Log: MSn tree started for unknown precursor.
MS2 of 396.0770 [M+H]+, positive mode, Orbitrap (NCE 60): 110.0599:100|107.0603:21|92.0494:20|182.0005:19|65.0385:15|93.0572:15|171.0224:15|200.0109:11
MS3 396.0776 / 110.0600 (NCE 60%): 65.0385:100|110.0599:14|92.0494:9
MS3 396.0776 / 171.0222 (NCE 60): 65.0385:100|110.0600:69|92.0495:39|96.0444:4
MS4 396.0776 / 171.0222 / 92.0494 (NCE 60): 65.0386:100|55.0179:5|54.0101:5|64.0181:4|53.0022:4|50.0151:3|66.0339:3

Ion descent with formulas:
C17H19ClN3O4S+, minus C11H12ClNO2 gives C6H7N2O2S+, minus HNO2S gives C6H6N+
formula: C17H18ClN3O4S
smiles: S(=O)(=O)(c1cc2c(cc1Cl)NC(=O)CO2)N(Cc1ccccn1)C(C)C
